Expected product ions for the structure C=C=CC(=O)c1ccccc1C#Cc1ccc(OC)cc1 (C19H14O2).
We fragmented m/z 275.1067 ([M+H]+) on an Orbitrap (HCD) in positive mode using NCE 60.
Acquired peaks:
intense (above 30% of base peak): 203.0852,215.0853,231.0803,232.0881. moderate (5-30%): 204.0931,216.0929,260.0829.
